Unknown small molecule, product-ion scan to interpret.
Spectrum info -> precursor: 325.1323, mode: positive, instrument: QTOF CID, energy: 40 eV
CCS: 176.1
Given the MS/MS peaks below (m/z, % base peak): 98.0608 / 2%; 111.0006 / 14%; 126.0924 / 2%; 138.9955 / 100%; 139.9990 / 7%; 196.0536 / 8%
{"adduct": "[M+H]+", "neutral_mass": "324.1241", "precursor_ion": "C16H22ClN2O3+", "fragments": "196.0536 C10H11ClNO+, 138.9955 C7H4ClO+, 111.0006 C6H4Cl+", "formula": "C16H21ClN2O3", "rdbe": "7", "groups": "carboxylic acid, amide, tertiary amine, benzene ring, aryl chloride", "name": "4-[4-(4-chlorobenzoyl)-1,4-diazepan-1-yl]butanoic acid", "smiles": "O=C(O)CCCN1CCCN(C(=O)c2ccc(Cl)cc2)CC1"}
